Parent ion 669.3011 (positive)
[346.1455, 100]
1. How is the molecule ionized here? [2M+Na]+
2. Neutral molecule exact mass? 323.1555
3. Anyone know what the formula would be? C17H25NO3S
4. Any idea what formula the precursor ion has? C34H50N2NaO6S2+
5. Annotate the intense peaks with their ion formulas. 346.1455 C17H25NNaO3S+
6. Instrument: Bruker timsTOF Pro 2
7. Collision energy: stepped 20/40/60 eV
8. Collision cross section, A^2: 262.7
